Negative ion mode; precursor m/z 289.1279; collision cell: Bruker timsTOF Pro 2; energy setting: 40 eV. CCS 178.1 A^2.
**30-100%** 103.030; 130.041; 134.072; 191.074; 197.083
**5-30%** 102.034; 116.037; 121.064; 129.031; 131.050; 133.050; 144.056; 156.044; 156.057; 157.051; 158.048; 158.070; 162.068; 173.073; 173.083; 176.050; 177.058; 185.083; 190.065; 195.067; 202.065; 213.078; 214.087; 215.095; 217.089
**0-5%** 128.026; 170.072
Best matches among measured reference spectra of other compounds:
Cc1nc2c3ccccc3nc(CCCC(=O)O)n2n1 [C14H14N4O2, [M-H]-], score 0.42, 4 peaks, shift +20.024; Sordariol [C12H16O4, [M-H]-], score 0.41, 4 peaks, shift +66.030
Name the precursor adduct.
[M-H]-
Which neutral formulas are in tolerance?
C12H17F3N4O (-0.9 ppm), C13H22O7 (-4.7 ppm), C12H22F4OS (+8.4 ppm); 23 CHNOPSFCl formulas within 10 ppm
Identify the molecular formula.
C12H17F3N4O
Label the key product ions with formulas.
191.074 C9H8FN4-; 162.068 C8H8N3O-; 134.072 C7H8N3-; 130.041 C7H4N3-; 103.030 C6H3N2-
Which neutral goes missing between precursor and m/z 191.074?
C3H8F2O
Which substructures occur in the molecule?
methoxy; tertiary amine; pyrrolidine; trifluoromethyl
Identify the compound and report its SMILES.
C1(c2n[nH]c(C3CC(OC)CN3CC(F)(F)F)n2)CC1
